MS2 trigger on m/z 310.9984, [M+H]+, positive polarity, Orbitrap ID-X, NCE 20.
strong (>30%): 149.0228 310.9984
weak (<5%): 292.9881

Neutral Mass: 309.9912
Formula: C13H8Cl2N2O3
Smiles: O=C(Nc1ncc(Cl)cc1Cl)c1ccc2c(c1)OCO2
